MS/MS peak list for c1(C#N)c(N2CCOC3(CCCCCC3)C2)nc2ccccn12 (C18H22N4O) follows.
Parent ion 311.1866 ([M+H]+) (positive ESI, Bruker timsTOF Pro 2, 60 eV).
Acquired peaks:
144.056 | 100 "C8H6N3+";
171.067 | 84 "C9H7N4+";
78.034 | 60 "C5H4N+";
67.055 | 34 "C5H7+";
143.048 | 34;
185.083 | 34 "C10H9N4+";
159.067 | 31 "C8H7N4+";
117.045 | 28 "C7H5N2+";
184.074 | 22;
118.052 | 21 "C7H6N2+";
81.070 | 19 "C6H9+";
79.055 | 16 "C6H7+";
105.045 | 14;
131.061 | 14;
107.061 | 14
Ion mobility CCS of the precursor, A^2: 177.7
